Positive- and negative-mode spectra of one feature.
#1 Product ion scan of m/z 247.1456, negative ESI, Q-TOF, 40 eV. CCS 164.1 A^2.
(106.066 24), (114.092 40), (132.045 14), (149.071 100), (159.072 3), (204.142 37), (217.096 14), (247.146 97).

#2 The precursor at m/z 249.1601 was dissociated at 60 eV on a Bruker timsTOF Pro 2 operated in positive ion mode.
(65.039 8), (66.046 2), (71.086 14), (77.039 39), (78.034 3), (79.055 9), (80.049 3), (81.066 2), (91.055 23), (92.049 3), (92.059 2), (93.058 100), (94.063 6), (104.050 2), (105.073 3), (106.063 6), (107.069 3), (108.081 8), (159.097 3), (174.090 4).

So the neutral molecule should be 248.1529 from 247.1456 as [M-H]-, 248.1528 from 249.1601 as [M+H]+.
FORMULA: C14H20N2O2
FRAGMENTS: from the [M+H]+ precursor, 93.058 C6H7N+; 91.055 C7H7+; 79.055 C6H7+; 77.039 C6H5+; 71.086 C5H11+
SMILES: c1(C(N)=O)cc(NC(=O)C(C)(C)CC)ccc1C
